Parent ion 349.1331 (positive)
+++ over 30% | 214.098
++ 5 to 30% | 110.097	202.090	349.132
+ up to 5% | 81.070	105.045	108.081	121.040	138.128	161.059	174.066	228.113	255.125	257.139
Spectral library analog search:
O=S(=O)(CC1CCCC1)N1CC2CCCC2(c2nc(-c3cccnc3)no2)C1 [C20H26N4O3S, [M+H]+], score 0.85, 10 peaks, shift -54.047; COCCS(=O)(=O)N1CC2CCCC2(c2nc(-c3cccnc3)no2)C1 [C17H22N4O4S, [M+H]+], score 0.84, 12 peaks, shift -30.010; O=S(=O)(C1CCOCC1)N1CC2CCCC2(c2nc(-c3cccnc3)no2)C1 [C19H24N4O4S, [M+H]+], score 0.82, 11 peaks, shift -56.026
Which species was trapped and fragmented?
[M+H]+
Neutral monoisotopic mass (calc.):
348.1256
Which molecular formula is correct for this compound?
C16H20N4O3S
Structure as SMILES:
o1nc(-c2cccnc2)nc1C12CCCC1CN(S(=O)(=O)CC)C2
Instrument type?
Bruker timsTOF Pro 2
Collision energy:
40 eV
Collision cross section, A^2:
180.0
